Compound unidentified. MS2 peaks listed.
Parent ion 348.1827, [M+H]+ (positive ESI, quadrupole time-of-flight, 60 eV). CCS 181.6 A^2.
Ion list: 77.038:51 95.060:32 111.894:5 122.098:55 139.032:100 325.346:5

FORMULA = C20H21N5O
SMILES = c1cccc(-c2noc(C34CCCC3CN(Cc3ncccn3)C4)n2)c1
NAME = 2-{[(3aS,6aS)-3a-(3-phenyl-1,2,4-oxadiazol-5-yl)-octahydrocyclopenta[c]pyrrol-2-yl]methyl}pyrimidine
